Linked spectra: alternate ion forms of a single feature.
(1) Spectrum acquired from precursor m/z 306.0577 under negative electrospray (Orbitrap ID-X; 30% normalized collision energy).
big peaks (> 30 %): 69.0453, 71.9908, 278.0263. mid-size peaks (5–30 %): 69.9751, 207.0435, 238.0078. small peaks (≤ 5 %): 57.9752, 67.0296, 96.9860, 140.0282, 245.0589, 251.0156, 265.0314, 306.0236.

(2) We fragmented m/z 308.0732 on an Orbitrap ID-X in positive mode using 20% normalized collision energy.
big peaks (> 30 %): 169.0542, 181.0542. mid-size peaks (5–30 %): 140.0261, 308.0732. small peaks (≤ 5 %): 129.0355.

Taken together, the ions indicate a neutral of 307.0650 from 306.0577 as [M-H]-; 307.0659 from 308.0732 as [M+H]+.
{"formula": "C13H14ClN5S", "fragments": "from the [M-H]- precursor, 278.0263 C11H9ClN5S-; 238.0078 C9H7ClN4S-; 207.0435 C9H8ClN4-; 71.9908 C2H2NS-; 69.9751 C2NS-", "smiles": "CCn1c(CNc2ccc(Cl)cc2)nnc1SCC#N"}
